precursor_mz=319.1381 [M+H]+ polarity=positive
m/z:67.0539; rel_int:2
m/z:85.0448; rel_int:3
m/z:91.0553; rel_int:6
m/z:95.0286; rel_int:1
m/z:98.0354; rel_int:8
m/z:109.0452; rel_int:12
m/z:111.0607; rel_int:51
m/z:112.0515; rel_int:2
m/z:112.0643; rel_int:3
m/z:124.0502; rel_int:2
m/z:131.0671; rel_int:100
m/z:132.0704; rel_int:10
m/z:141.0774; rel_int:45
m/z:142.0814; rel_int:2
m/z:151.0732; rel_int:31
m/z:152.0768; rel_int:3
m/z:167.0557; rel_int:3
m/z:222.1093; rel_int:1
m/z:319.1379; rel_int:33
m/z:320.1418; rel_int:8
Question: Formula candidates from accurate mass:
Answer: C13H17F3N4O2 (+1.5 ppm), C18H20ClFN2 (+2.9 ppm), C15H26O3S2 (-4.8 ppm); 48 CHNOPSFCl formulas within 10 ppm
Question: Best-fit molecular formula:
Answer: C13H17F3N4O2
Question: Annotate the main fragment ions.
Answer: 167.0557 C6H7N4O2+; 151.0732 C7H10F3+; 141.0774 C5H9N4O+; 131.0671 C7H9F2+; 111.0607 C7H8F+; 109.0452 C7H6F+; 98.0354 C3H4N3O+
Question: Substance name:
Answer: 7-[4-(trifluoromethyl)cyclohexanecarbonyl]-2H,3H,5H,6H,7H,8H-[1,2,4]triazolo[4,3-a]pyrazin-3-one
Question: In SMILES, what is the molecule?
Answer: O=C(C1CCC(C(F)(F)F)CC1)N1CCn2c(n[nH]c2=O)C1
Question: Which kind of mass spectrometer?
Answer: Bruker timsTOF Pro 2
Question: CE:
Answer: 40 eV
Question: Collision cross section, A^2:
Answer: 176.0
